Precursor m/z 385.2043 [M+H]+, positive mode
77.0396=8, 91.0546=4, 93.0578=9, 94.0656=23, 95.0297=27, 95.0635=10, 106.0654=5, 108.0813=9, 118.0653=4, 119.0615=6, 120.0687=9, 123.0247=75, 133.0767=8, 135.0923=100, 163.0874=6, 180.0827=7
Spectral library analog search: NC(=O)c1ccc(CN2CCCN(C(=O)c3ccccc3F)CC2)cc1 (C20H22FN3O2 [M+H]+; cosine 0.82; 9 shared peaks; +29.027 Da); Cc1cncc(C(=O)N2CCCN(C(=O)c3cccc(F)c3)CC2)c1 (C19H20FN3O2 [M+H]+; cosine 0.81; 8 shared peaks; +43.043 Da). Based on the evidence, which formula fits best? C21H25FN4O2. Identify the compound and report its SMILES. Cn1ncc2c1CC(C(=O)N1CCCN(C(=O)c3cccc(F)c3)CC1)CC2. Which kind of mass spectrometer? Bruker timsTOF Pro 2. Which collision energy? 60 eV. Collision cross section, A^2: 184.5.
